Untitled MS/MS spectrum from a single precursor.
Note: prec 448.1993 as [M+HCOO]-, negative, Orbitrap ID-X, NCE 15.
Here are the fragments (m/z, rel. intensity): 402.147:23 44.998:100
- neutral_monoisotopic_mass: 403.2008
- Molecular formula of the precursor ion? C24H26N5O4-
- Formula: C23H25N5O2
- How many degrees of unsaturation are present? 14
- Identify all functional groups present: amide; benzene ring; pyrrolidine
- Assigned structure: Cc1noc(C)c1CC(=O)N1CC2CN(c3ccc(-c4ccccc4)nn3)CC2C1
